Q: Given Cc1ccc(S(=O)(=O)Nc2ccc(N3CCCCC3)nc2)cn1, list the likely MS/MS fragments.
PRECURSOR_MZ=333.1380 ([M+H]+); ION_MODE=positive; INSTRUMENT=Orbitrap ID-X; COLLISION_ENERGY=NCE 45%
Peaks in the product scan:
121.0636	3	C6H7N3+
134.0714	19	C7H8N3+
135.0793	3	C7H9N3+
148.0871	3	C8H10N3+
150.1153	27	C9H14N2+
176.1185	33	C10H14N3+
177.1262	100
184.0873	3
